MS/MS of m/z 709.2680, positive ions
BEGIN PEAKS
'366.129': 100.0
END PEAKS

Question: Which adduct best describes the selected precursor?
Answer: [2M+Na]+
Question: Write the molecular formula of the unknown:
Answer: C17H20F3NO3
Question: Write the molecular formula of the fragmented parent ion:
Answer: C34H40F6N2NaO6+
Question: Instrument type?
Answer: Bruker timsTOF Pro 2
Question: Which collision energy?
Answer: stepped 20/40/60 eV
Question: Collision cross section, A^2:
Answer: 241.6
